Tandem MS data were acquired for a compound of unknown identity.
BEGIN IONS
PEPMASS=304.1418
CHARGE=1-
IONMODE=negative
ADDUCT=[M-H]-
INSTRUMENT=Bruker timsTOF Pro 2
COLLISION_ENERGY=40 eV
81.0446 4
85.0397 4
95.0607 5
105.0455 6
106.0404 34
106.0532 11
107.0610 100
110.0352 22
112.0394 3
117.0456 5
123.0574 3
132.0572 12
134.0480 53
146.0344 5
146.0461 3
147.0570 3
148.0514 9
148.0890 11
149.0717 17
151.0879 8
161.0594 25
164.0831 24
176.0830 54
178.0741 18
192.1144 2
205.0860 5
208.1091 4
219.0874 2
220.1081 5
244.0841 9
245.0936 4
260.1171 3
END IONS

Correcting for [M-H]-, the parent compound comes out at 304.1418 + 1.0073 = 305.1491 Da.
The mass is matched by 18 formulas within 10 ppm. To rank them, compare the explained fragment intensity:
C14H19N5O3 +0.9 ppm, 100%
C12H18F3N5O +9.0 ppm, 99%
C12H16FN9 -7.2 ppm, 95%
C14H19F4N3 -8.0 ppm, 79%
C12H24N3O4P -4.5 ppm, 75%
Tie-break: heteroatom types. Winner C14H19N5O3 (+0.9 ppm, RDBE 8); runner-up C12H18F3N5O needs more element kinds.
Subformula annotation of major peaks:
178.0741 C7H8N5O-, loss of C7H10O2
176.0830 C9H10N3O-, loss of C5H8N2O2
164.0831 C8H10N3O-, loss of C6H8N2O2
149.0717 C8H9N2O-, loss of C6H9N3O2
132.0572 C7H6N3-, loss of C7H12N2O3
110.0352 C4H4N3O-, loss of C10H14N2O2
107.0610 C6H7N2-, loss of C8H11N3O3
106.0532 C6H6N2-, loss of C8H12N3O3
106.0404 C5H4N3-, loss of C9H14N2O3
Best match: CC1OC(C)Cc2c(C(=O)N(C)Cc3nc(C)no3)n[nH]c21 [C14H19N5O3]
